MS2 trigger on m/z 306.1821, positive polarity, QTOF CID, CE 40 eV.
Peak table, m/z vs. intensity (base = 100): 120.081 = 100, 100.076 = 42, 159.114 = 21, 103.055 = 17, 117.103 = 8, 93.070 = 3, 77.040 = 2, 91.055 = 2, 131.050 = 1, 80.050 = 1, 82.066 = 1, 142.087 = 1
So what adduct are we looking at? [M+H]+. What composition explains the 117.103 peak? C5H13N2O+. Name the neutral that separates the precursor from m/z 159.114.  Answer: C9H9NO. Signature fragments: 120.081 = phenylalanine immonium, 100.076 = methylene-morpholinium. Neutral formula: C16H23N3O3. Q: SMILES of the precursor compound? CC(=O)NCC1CN(C(=O)C(N)Cc2ccccc2)CCO1.
